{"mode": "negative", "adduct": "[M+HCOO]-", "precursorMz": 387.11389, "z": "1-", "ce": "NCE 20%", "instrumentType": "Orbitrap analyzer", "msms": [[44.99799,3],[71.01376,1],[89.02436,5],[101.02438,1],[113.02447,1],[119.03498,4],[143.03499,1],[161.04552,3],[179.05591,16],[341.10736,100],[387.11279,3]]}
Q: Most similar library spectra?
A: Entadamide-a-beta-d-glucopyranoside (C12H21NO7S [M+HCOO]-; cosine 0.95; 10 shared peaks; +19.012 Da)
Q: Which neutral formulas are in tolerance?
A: C10H18N10S2 (-0.1 ppm), C13H21ClF2N2O4 (-0.3 ppm), C15H12F2N8 (+1.1 ppm), C12H22O11 (-1.5 ppm), C11H20F2N4O4S (-4.8 ppm); 34 CHNOPSFCl formulas within 5 ppm
Q: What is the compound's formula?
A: C12H22O11
Q: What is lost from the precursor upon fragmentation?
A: CH2O2 (formic acid from the adduct) to 341.10736
Q: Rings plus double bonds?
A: 2
Q: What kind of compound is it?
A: Organic oxygen compounds > Organooxygen compounds > Carbohydrates and carbohydrate conjugates
Q: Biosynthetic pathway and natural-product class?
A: Carbohydrates; Saccharides
Q: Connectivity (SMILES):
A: OCC1OC(OC2OC(CO)C(O)C(O)C2O)C(O)C(O)C1O
Q: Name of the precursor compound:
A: trehalose
Q: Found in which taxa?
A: Caenorhabditis elegans, Streptomyces coelicolor, among others
